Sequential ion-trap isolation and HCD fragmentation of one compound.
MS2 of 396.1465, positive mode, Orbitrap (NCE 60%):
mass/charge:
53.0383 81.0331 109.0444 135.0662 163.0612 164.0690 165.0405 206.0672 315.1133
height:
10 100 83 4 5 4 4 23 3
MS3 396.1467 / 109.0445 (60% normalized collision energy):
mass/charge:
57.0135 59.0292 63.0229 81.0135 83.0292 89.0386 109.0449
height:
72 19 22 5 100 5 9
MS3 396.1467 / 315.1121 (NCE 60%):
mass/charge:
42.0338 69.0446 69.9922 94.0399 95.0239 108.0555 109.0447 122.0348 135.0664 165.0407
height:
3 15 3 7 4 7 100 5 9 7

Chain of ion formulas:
C20H19FN5O3+, minus C13H13N5O3 gives C7H6F+
ADDUCT: [M+H]+
FORMULA: C20H18FN5O3
SMILES: Cn1c(=O)n(Cc2ccccc2F)c(=O)c2c1nc1n2CCN1Cc1ccco1
